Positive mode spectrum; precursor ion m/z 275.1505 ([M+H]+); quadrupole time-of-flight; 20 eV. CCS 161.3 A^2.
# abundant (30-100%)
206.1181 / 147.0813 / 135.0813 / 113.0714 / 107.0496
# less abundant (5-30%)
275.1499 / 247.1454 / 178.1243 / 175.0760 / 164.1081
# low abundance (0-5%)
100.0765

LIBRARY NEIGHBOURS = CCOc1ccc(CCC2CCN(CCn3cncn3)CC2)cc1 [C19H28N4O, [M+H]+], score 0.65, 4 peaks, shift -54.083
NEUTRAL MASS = 274.1430
CANDIDATE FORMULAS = C14H18N4O2 (+0.9 ppm), C11H19FN4O3 (-3.3 ppm), C12H23N2O3P (-5.1 ppm), C9H18F4N4O (+5.7 ppm), C8H20F2N4O4 (-7.4 ppm); 13 CHNOPSFCl formulas within 10 ppm
FORMULA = C14H18N4O2
DIAGNOSTIC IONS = 107.0496 = hydroxybenzyl
RDBE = 8
GROUPS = amide, phenol, benzene ring
SMILES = CC(Cc1ccc(O)cc1)N(C)C(=O)Cn1ccnn1
